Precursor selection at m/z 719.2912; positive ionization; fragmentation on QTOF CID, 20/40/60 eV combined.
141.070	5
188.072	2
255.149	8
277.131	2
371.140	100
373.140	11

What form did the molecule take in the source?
[2M+Na]+
What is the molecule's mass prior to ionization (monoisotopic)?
348.1508
Write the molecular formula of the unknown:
C18H24N2O3S
Q: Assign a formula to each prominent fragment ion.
255.149 C16H19N2O+; 141.070 C11H9+
Unsaturation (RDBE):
8
SMILES:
CCS(=O)(=O)CC(C)N(C)C(=O)NCc1cccc2ccccc12
Compound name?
3-[1-(ethanesulfonyl)propan-2-yl]-3-methyl-1-[(naphthalen-1-yl)methyl]urea
